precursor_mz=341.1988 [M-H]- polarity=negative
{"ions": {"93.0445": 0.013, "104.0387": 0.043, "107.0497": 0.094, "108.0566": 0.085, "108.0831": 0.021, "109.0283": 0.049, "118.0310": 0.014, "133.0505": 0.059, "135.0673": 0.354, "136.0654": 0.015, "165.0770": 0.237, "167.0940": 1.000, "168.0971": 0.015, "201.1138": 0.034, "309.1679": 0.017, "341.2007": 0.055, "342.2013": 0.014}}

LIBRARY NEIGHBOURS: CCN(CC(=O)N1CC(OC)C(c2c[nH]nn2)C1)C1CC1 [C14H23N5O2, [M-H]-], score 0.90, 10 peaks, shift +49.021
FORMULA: C19H26N4O2
SMILES: C1CCC(Oc2ccccc2CN2CC(OC)C(c3c[nH]nn3)C2)C1
INSTRUMENT: Bruker timsTOF Pro 2
COLLISION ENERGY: 40 eV
CCS: 183.8
